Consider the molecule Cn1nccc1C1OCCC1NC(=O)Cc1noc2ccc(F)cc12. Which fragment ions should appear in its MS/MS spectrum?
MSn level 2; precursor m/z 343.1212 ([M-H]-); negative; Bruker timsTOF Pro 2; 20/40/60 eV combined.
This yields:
(136.0201 : 3)
(137.0406 : 15)
(150.0363 : 6)
(165.0353 : 3)
(192.0339 : 8)
(193.0423 : 65)
(343.1210 : 100)
CCS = 187.0
